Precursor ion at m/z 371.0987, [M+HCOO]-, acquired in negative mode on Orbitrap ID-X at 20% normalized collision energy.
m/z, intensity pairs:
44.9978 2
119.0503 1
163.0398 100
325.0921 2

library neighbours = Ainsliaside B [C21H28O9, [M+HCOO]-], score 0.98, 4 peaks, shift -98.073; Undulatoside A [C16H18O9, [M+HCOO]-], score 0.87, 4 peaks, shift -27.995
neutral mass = 326.1002
formula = C15H18O8
rdbe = 7
class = Organic oxygen compounds > Organooxygen compounds > Carbohydrates and carbohydrate conjugates
np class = Shikimates and Phenylpropanoids > Phenylpropanoids (C6-C3) > Cinnamic acids and derivatives
smiles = O(c1ccc(C=CC(=O)O)cc1)C1OC(CO)C(O)C(O)C1O
name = 4-O-beta-D-glucosyl-4-coumaric acid
reported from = Ribes rubrum, Ribes nigrum, Picea abies and others
